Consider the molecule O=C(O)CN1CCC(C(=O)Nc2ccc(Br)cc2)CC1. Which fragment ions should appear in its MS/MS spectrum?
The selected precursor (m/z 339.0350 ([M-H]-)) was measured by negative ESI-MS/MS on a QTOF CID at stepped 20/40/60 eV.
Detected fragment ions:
78.919 26 Br-
168.067 4 C8H10NO3-
169.961 22 C6H5BrN-
281.029 3 C12H14BrN2O-
295.046 82 C13H16BrN2O-
321.024 4 C14H14BrN2O2-
339.036 100 C14H16BrN2O3-
